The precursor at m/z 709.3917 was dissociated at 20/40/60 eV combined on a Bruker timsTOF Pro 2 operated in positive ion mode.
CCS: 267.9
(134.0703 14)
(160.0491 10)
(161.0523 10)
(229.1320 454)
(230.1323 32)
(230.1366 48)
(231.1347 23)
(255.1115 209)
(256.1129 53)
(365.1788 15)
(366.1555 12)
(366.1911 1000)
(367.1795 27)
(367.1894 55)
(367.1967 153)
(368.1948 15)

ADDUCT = [2M+Na]+
FORMULA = C18H25N5O2
FRAGMENTS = 366.1911 C18H25N5NaO2+, 255.1115 C13H16N2NaO2+, 229.1320 C12H18N2NaO+
RDBE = 9
SMILES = CCN(CC)C(=O)C(NC(=O)Nc1cc(C)nn1C)c1ccccc1
